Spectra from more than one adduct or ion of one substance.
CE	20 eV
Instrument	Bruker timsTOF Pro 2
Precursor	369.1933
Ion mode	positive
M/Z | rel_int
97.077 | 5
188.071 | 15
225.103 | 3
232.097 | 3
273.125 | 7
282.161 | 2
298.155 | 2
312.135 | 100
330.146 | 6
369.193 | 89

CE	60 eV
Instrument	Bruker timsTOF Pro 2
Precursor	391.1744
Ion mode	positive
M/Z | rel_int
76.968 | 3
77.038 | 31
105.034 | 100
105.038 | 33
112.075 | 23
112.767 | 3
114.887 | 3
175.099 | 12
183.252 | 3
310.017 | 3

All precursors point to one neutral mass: 368.1860 from 369.1933 as [M+H]+; 368.1852 from 391.1744 as [M+Na]+.
formula: C20H24N4O3
fragments: from the [M+Na]+ precursor, 105.034 C7H5O+, 77.038 C6H5+
smiles: CCn1cc(C2CN(C(=O)c3ccc(C(=O)NC4CC4)cc3)CCO2)cn1
